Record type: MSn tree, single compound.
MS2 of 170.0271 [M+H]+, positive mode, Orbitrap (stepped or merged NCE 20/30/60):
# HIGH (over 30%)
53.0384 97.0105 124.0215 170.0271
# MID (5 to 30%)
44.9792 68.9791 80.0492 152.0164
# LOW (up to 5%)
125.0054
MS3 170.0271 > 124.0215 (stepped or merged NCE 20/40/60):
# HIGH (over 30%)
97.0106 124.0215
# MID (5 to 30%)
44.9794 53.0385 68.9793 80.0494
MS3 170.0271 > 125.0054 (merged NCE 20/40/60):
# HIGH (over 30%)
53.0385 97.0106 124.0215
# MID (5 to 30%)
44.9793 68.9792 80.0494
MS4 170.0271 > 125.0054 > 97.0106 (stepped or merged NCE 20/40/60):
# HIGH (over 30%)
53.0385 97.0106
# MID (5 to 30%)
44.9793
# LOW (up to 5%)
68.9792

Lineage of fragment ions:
C7H8NO2S+ -(CH2O2)-> C6H6NS+
C7H8NO2S+ -(CH3NO)-> C6H5OS+ -(CO)-> C5H5S+
FORMULA: C7H7NO2S
SMILES: O=C(O)c1ncsc1C1CC1
